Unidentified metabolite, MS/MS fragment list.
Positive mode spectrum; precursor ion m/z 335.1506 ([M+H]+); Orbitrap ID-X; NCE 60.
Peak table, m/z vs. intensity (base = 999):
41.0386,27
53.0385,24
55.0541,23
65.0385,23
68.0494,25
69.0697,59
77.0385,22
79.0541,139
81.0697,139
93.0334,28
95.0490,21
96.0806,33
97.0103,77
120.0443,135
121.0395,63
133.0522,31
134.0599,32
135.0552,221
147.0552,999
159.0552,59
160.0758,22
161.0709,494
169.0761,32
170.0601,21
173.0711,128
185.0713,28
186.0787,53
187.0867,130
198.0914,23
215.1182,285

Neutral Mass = 334.1430
Precursor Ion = C19H19N4O2+
Fragments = 215.1182 C13H15N2O+, 187.0867 C11H11N2O+, 161.0709 C9H9N2O+, 147.0552 C8H7N2O+, 135.0552 C7H7N2O+, 120.0443 C7H6NO+, 81.0697 C6H9+, 79.0541 C6H7+
Formula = C19H18N4O2
Rdbe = 13
Groups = nitrile; benzene ring; pyridine; piperidine
Smiles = c1(C#N)ccnc(OCC2CCN(c3nc4ccccc4o3)CC2)c1
